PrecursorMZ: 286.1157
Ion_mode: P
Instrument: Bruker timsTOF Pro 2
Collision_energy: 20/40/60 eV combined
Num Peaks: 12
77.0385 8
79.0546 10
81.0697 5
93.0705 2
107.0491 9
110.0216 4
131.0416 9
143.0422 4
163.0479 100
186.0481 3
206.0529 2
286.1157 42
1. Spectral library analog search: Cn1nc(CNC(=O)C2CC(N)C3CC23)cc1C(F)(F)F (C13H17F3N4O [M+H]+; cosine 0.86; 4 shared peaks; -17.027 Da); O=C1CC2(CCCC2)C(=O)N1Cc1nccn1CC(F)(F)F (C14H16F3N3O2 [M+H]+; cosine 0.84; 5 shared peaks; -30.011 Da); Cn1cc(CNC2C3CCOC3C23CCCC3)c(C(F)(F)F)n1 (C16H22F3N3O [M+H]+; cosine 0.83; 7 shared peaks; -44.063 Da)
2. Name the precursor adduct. [M+H-NH3]+
3. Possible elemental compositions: C13H17F3N4O (-1.6 ppm), C9H19N8O2P (-6.2 ppm), C10H19ClN8O (-6.8 ppm), C11H22F3N2O2P (-7.0 ppm); 36 CHNOPSFCl formulas within 10 ppm
4. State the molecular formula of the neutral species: C13H17F3N4O
5. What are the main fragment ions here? 186.0481 C7H6F2N3O+; 163.0479 C6H6F3N2+; 131.0416 C5H5F2N2+; 107.0491 C7H7O+; 81.0697 C6H9+; 79.0546 C6H7+; 77.0385 C6H5+
6. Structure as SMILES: C(=O)(NCc1cc(C(F)(F)F)nn1C)C1CC(N)C2CC12
